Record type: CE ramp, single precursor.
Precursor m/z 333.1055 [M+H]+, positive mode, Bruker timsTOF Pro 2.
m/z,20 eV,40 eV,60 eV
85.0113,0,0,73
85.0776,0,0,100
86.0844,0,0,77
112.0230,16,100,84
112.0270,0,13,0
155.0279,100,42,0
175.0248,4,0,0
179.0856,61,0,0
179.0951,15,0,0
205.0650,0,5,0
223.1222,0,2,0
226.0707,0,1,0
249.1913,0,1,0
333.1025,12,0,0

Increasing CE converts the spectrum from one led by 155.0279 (C6H7N2OS+) to one led by 85.0776 (C4H9N2+).
- Write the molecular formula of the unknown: C12H20N4O3S2
- What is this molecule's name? 4-(ethanesulfonyl)-N-[(4-methyl-1,3-thiazol-2-yl)methyl]piperazine-1-carboxamide
- Tentative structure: CCS(=O)(=O)N1CCN(C(=O)NCc2nc(C)cs2)CC1
